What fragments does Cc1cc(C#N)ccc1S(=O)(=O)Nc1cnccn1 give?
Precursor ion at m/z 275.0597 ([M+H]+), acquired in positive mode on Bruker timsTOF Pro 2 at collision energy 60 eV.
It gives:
- >30%: 68.037
- 5-30%: 67.029, 69.045, 89.038, 91.054, 95.048, 116.049
- <5%: 94.039
Ion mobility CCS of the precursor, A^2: 167.7
